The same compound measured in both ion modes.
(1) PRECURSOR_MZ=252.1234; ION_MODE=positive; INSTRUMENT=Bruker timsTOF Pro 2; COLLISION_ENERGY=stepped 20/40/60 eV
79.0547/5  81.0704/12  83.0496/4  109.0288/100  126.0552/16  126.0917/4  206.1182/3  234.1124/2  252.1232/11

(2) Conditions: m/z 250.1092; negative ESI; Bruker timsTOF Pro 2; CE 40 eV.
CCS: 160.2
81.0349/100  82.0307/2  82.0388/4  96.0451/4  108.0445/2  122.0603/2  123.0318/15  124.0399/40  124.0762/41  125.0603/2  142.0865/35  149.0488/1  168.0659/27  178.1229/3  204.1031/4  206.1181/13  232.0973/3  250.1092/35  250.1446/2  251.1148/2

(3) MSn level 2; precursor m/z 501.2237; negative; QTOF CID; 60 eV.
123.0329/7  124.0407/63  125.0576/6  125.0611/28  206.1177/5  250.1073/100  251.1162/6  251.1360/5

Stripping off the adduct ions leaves 251.1161 from 252.1234 as [M+H]+, 251.1165 from 250.1092 as [M-H]-, 251.1155 from 501.2237 as [2M-H]-.
Give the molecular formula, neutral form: C13H17NO4. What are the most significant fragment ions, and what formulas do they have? from the [2M-H]- precursor, 250.1073 C13H16NO4-; 206.1177 C12H16NO2-; 125.0611 C7H9O2-; 124.0407 C6H6NO2-; 123.0329 C6H5NO2-. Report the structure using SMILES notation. C1(NC(=O)c2ccoc2C)CCC(C(=O)O)CC1.
